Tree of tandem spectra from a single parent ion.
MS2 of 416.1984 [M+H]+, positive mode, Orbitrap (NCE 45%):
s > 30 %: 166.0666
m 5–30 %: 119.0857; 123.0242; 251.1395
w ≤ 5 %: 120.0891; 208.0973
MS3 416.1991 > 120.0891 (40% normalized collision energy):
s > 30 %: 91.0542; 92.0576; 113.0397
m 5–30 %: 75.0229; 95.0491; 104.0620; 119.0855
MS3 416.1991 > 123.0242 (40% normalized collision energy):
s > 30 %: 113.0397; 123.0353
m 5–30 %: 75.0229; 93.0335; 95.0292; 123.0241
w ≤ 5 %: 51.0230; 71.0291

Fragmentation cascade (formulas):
C22H27FN3O4+ -(C15H23N3O3)-> C7H4FO+
- Top-ranked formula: C22H26FN3O4
- Which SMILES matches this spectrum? O=C(NCCN1CCN(c2cccc3c2OCC(CO)O3)CC1)c1ccc(F)cc1
- Which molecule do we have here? Flesinoxan
